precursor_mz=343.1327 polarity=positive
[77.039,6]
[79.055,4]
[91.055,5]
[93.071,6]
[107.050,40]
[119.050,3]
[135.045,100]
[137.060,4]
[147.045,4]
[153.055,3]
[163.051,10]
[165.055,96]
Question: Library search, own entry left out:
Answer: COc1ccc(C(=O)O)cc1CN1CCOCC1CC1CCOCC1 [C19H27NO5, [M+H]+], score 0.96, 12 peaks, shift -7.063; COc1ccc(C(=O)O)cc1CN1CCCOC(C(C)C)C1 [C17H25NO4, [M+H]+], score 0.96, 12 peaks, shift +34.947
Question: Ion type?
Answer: [M+H]+
Question: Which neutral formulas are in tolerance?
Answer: C15H20ClFN4O2 (-1.3 ppm), C15H22N2O5S (+1.4 ppm), C16H18N6OS (-2.5 ppm), C8H17ClF2N10O (+3.2 ppm); 75 CHNOPSFCl formulas within 10 ppm
Question: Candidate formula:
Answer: C15H22N2O5S
Question: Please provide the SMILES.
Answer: CCNS(=O)(=O)C1CCN(Cc2cc(C(=O)O)ccc2OC)C1
Question: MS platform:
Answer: Bruker timsTOF Pro 2
Question: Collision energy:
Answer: 40 eV
Question: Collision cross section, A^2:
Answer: 179.6
